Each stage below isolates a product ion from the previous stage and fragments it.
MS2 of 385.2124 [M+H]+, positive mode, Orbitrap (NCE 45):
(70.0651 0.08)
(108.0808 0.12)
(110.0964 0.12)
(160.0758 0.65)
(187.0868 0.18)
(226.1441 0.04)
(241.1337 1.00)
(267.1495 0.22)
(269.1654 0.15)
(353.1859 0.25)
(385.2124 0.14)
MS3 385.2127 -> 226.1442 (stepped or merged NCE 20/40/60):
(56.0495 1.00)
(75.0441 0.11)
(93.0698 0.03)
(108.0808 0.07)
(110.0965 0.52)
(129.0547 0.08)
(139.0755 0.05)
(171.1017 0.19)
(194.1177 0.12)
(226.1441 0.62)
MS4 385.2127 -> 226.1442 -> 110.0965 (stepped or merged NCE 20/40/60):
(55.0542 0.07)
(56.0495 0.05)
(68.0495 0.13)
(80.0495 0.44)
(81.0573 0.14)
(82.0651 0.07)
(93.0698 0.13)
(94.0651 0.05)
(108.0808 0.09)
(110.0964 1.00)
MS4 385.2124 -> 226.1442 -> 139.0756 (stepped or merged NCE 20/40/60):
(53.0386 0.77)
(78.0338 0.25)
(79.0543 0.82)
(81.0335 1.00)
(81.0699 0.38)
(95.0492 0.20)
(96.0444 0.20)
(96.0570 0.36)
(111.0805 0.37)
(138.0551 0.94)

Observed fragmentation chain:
C22H29N2O4+ -(C10H9NO)-> C12H20NO3+ -(C5H8O3)-> C7H12N+
C22H29N2O4+ -(C10H9NO)-> C12H20NO3+ -(C4H9NO)-> C8H11O2+
Q: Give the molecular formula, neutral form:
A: C22H28N2O4
Q: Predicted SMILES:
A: CCC1CN2CCC3(C(=O)Nc4ccccc43)C2CC1C(=COC)C(=O)OC
Q: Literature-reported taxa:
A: Uncaria rhynchophylla, Uncaria tomentosa, Uncaria attenuata, Mitragyna speciosa, among others
